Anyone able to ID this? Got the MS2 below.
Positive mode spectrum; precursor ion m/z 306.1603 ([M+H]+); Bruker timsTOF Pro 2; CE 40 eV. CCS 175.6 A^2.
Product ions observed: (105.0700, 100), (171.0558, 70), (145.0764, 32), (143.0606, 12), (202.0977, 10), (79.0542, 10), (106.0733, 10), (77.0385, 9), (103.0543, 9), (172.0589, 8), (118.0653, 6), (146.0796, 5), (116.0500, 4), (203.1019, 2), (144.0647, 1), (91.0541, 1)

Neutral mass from [M+H]+: 306.1603 - 1.0073 = 305.1530 Da.
With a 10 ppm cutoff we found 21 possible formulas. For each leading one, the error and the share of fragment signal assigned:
C19H19N3O +0.7 ppm, 91%
C16H20FN3O2 -3.1 ppm, 91%
C7H22F2N7O2P -3.4 ppm, 87%
Result: C19H19N3O (+0.7 ppm, RDBE 12). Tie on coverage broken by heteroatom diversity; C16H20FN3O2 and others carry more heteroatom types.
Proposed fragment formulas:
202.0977 C11H12N3O+, loss of C8H8
171.0558 C10H7N2O+, loss of C9H13N
145.0764 C9H9N2+, loss of C10H11NO
143.0606 C9H7N2+, loss of C10H13NO
105.0700 C8H9+, loss of C11H11N3O
79.0542 C6H7+, loss of C13H13N3O
77.0385 C6H5+, loss of C13H15N3O; phenyl
Parts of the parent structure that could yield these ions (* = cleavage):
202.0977 *N(C)C(=O)c1ccc(-n2cccn2)cc1
171.0558 *C(=O)c1ccc(-n2cccn2)cc1
145.0764 *c1ccc(-n2cccn2)cc1
143.0606 *c1ccc(-n2cccn2)cc1
Correct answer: CC(c1ccccc1)N(C)C(=O)c1ccc(-n2cccn2)cc1 with formula C19H19N3O
Stereochemistry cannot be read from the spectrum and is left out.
